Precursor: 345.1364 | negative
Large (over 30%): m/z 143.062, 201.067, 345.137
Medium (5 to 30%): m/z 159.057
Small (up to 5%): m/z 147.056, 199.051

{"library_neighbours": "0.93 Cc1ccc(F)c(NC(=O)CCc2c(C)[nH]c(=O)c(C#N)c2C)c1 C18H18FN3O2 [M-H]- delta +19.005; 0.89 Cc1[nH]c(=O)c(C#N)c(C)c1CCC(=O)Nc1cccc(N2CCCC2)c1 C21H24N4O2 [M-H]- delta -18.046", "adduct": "[M-H]-", "candidate_formulas": "C20H18N4O2 (+2.0 ppm), C12H28ClN2O5P (+3.6 ppm), C10H24F2N6OS2 (+4.5 ppm), C12H25ClF2N4OS (+9.0 ppm), C12H25F2N2O5P (-9.4 ppm); 73 CHNOPSFCl formulas within 10 ppm", "formula": "C20H18N4O2", "precursor_ion": "C20H17N4O2-", "smiles": "Cc1[nH]c(=O)c(C#N)c(C)c1CCC(=O)Nc1cccc2cccnc12", "instrument": "Bruker timsTOF Pro 2", "collision_energy": "stepped 20/40/60 eV", "ccs": "177.0"}
